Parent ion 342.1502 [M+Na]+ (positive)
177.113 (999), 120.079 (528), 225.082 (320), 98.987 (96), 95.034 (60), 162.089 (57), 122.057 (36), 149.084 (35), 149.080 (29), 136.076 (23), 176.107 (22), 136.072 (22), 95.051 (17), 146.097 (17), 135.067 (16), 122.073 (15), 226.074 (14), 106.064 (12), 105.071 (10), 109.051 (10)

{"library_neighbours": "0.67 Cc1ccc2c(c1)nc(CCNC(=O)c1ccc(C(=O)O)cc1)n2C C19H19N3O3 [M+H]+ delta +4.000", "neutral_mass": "319.1606", "formula": "C18H25NO2S", "fragments": "225.082 C11H15NO2S+, 177.113 C9H16NNaO+, 120.079 C6H11NNa+", "smiles": "c1(C=CCS(=O)C(C)C(=O)NC2CCCCC2)ccccc1", "instrument": "Bruker timsTOF Pro 2", "collision_energy": "40 eV", "ccs": "184.3"}
